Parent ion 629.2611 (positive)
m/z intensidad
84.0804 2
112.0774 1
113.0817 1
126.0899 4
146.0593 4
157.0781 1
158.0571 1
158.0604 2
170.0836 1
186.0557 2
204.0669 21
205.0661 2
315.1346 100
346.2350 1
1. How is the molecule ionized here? [2M+H]+
2. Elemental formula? C17H18N2O4
3. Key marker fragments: 84.0804 = tetrahydropyridinium (piperidine type)
4. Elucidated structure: O=C(O)C1CCCCN1C(=O)Cn1ccc(=O)c2ccccc21
5. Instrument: Bruker timsTOF Pro 2
6. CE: 60 eV
7. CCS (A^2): 252.9
